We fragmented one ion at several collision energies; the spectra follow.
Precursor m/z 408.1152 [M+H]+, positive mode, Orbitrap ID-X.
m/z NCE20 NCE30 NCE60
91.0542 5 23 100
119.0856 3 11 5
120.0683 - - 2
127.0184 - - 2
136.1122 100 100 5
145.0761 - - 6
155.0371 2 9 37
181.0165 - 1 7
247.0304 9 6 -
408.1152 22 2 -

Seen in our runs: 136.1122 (C9H14N+) tops the low-energy scan, 91.0542 (C7H7+) tops the high-energy scan.
FRAGMENTS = 155.0371 C7H8ClN2+, 136.1122 C9H14N+, 119.0856 C9H11+, 91.0542 C7H7+
FORMULA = C19H22ClN3O3S
SMILES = O=C(NCCCc1ccccc1)Nc1ccc(Cl)c(N2CCCS2(=O)=O)c1
